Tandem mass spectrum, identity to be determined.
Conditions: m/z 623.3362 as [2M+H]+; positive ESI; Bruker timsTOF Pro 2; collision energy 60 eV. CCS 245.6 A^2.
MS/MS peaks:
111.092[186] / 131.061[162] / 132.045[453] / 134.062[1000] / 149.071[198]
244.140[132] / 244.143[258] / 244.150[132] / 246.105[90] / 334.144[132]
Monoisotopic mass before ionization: 311.1634
Which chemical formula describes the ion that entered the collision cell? C36H43N6O4+
Which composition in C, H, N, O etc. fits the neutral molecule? C18H21N3O2
What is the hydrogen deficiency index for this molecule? 10
Detected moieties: amide, benzene ring
Which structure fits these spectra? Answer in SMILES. CN(C(=O)C1CC1)c1ccccc1-c1nc(C2CCCC2)no1
